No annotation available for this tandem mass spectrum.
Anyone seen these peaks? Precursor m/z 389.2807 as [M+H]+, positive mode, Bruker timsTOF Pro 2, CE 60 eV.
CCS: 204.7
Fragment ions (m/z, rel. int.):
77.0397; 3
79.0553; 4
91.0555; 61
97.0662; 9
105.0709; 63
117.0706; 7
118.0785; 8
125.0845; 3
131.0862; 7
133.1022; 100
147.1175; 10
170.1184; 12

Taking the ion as [M+H]+, the neutral mass is 389.2807 - 1.0073 = 388.2734 Da.
Candidate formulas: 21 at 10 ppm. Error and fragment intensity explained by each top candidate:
C16H36N8OS +0.4 ppm, 95%
C23H36N2O3 +2.1 ppm, 100%
C17H37N6O2P +4.8 ppm, 95%
C28H36O -8.2 ppm, 95%
C19H32N8O +9.1 ppm, 100%
Equal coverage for C23H36N2O3 and C19H32N8O in the MS/MS; the formula we report is C23H36N2O3 (+2.1 ppm, RDBE 7).
The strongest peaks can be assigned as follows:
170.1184 C9H16NO2+, loss of C14H21NO
133.1022 C10H13+, loss of C13H24N2O3
131.0862 C10H11+, loss of C13H26N2O3
118.0785 C9H10+, loss of C14H27N2O3
117.0706 C9H9+, loss of C14H28N2O3
105.0709 C8H9+, loss of C15H28N2O3
97.0662 C6H9O+, loss of C17H28N2O2
91.0555 C7H7+, loss of C16H30N2O3; benzyl/tropylium
79.0553 C6H7+, loss of C17H30N2O3
Match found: C23H36N2O3 / CC(C)c1ccc(C(NC(=O)CN2CCOC3(CCOCC3)C2)C(C)C)cc1
